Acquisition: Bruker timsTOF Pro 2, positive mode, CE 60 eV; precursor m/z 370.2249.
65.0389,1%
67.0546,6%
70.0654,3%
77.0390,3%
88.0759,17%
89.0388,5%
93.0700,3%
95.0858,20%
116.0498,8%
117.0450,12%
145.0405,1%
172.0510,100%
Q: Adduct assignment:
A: [M+H]+
Q: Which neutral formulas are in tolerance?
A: C17H28FN5O3 (0.0 ppm), C19H32ClN3O2 (-1.8 ppm), C20H27N5O2 (+3.1 ppm), C17H31N5O2S (-6.0 ppm); 34 CHNOPSFCl formulas within 10 ppm
Q: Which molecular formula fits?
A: C20H27N5O2
Q: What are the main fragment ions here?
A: 172.0510 C9H6N3O+, 95.0858 C7H11+, 93.0700 C7H9+, 88.0759 C4H10NO+, 67.0546 C5H7+
Q: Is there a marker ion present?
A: 77.0390 = phenyl
Q: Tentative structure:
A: O=C(NCC1(N2CCOCC2)CCCCC1)c1cnn(-c2ccccc2)n1
Q: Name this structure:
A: N-{[1-(morpholin-4-yl)cyclohexyl]methyl}-2-phenyl-2H-1,2,3-triazole-4-carboxamide
